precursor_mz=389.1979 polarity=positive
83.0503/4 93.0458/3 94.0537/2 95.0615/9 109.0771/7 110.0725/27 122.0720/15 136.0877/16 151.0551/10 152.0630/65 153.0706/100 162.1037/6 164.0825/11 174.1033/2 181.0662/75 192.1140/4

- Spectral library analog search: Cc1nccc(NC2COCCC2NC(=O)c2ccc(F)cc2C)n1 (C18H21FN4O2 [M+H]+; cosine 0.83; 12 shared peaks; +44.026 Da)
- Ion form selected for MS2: [M+H]+
- MONOISOTOPIC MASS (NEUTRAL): 388.1899
- Which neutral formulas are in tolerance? C14H26FN8O2P (+1.5 ppm), C23H24N4O2 (+1.8 ppm), C12H27ClF2N8O2 (-1.9 ppm), C10H26F2N10O2S (-5.9 ppm), C15H31ClF2N4OS (+8.0 ppm); 88 CHNOPSFCl formulas within 10 ppm
- Empirical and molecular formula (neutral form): C23H24N4O2
- Name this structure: N-[(3S,4S)-3-[(2-methylpyrimidin-4-yl)amino]oxan-4-yl]-[1,1'-biphenyl]-4-carboxamide
- What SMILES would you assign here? Cc1nccc(NC2COCCC2NC(=O)c2ccc(-c3ccccc3)cc2)n1
- Instrument: Bruker timsTOF Pro 2
- Which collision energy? 60 eV
- Collision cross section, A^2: 208.3
